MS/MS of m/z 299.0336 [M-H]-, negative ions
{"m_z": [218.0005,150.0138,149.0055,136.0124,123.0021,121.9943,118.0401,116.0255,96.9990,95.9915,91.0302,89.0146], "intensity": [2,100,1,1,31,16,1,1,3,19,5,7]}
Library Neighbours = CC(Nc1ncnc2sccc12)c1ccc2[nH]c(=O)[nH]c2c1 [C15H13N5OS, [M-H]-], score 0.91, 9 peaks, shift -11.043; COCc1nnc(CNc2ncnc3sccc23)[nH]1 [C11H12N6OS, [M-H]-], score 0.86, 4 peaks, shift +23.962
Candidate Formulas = C11H13Cl2F3N2 (+0.3 ppm), C10H7F3N6S (+1.3 ppm), C10H17ClO6S (-8.5 ppm); 69 CHNOPSFCl formulas within 10 ppm
Formula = C10H7F3N6S
Fragments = 150.0138 C6H4N3S-
Smiles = FC(F)(F)c1n[nH]c(CNc2ncnc3sccc23)n1
Instrument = Bruker timsTOF Pro 2
Collision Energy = 60 eV
Ccs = 161.1
